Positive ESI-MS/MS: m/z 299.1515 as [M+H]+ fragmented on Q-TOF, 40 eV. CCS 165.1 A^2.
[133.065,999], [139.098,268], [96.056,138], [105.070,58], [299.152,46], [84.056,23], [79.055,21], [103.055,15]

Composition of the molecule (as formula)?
C16H18N4O2
Write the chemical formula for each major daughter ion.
139.098 C6H11N4+, 133.065 C9H9O+, 105.070 C8H9+, 96.056 C4H6N3+
Can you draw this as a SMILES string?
Cc1nnc2n1CCN(C(=O)Cc1ccc3c(c1)CCO3)C2
